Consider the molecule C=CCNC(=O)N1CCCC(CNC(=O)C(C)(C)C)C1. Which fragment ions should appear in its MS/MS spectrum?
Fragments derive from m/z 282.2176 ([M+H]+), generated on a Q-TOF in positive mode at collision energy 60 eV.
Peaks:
[
141.1027 / 999 C7H13N2O+
96.0807 / 623 C6H10N+
98.0965 / 503 C6H12N+
79.0541 / 205 C6H7+
81.0701 / 161 C6H9+
70.0651 / 81 C4H8N+
77.0392 / 77 C6H5+
69.0695 / 53 C5H9+
84.0818 / 46 C5H10N+
82.0292 / 26 C4H4NO+
94.0647 / 23 C6H8N+
]
Ion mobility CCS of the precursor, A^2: 171.0
